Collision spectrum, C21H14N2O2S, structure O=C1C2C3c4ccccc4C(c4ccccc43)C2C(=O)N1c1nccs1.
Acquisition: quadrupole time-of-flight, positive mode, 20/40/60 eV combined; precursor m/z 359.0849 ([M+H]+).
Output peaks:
111.002 86
125.018 33
126.997 64
153.013 230
181.007 999
183.004 54
359.085 58
